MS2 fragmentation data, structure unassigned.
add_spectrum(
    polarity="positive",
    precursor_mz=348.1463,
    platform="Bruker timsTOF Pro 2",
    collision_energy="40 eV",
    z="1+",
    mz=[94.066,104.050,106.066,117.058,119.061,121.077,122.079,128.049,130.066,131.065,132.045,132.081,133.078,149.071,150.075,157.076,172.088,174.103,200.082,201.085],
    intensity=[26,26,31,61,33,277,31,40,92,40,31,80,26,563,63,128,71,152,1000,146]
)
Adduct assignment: [M+H]+. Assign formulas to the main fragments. 200.082 C11H10N3O+; 149.071 C8H9N2O+; 121.077 C7H9N2+. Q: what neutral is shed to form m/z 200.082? C8H8N2O. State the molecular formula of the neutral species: C19H17N5O2. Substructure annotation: lactam, urea, benzene ring, pyrazole. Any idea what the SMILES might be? c1ccccc1-n1cc(C)c(NC(=O)Nc2ccc3c(c2)CC(=O)N3)n1.
